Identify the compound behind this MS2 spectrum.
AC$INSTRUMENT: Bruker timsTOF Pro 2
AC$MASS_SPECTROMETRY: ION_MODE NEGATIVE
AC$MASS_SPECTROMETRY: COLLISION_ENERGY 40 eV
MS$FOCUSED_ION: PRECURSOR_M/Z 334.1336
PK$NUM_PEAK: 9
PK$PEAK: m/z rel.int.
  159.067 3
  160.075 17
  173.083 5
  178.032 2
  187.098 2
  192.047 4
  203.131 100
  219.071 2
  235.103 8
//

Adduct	[M-H]-
Formula	C15H21N5O2S
Smiles	CCCCc1c(C)nc2nc(SCC3CNC(=O)O3)nn2c1C
